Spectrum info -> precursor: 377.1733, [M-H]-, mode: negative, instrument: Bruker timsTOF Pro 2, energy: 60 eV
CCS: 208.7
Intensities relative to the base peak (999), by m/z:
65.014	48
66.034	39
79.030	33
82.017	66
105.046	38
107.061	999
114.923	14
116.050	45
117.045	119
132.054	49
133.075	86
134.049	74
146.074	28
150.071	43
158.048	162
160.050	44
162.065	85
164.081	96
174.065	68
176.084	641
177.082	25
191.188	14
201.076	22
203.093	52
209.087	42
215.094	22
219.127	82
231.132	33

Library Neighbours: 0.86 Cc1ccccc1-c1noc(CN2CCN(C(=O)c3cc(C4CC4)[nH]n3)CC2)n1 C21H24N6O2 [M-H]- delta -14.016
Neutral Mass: 378.1804
Formula: C20H22N6O2
Smiles: O=C(c1cc(C2CC2)[nH]n1)N1CCN(Cc2nc(-c3ccccc3)no2)CC1
